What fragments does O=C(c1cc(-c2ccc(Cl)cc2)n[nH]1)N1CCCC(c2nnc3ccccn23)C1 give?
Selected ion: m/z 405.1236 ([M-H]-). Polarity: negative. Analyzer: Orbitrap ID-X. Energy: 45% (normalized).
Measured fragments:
MAJOR, over 30%: [220.029 [C10H7ClN3O-] / 177.023 [C9H6ClN2-]]
MODERATE, 5 to 30%: [41.998 [CNO-]]
MINOR, up to 5%: [405.124 [C21H18ClN6O-] / 232.029 [C11H7ClN3O-] / 172.088 [C10H10N3-] / 135.996]
